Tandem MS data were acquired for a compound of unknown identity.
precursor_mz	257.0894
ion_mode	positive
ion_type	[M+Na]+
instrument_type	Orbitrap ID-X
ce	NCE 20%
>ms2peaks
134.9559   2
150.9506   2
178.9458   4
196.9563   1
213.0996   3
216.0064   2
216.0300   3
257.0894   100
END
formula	C12H14N2O3
smiles	CC1(NC(=O)c2cccc(C(=O)O)n2)CCC1
